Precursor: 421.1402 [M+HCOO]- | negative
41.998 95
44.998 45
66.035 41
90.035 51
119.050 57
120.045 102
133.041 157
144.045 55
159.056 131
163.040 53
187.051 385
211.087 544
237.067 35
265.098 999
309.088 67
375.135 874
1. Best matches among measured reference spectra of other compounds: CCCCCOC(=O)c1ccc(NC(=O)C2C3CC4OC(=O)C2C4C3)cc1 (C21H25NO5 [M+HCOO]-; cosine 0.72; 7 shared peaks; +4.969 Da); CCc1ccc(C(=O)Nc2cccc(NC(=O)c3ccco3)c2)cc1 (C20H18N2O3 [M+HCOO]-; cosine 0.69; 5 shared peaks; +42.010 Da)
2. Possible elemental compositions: C14H30ClFN2O2S2 (-0.3 ppm), C22H20N2O4 (-0.8 ppm), C13H26ClFN2O7 (+2.0 ppm), C16H29N2O2PS2 (+3.2 ppm); 54 CHNOPSFCl formulas within 5 ppm
3. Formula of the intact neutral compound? C22H20N2O4
4. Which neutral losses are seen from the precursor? CH2O2 (formic acid from the adduct) to 375.135
5. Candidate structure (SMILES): C12CC3CC1OC(=O)C2C3C(=O)Nc1cccc(NC(=O)c2ccccc2)c1
6. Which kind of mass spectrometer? Orbitrap ID-X, MSn scans merged into one pseudo-MS2
7. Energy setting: stepped or merged NCE 15/20/40/60
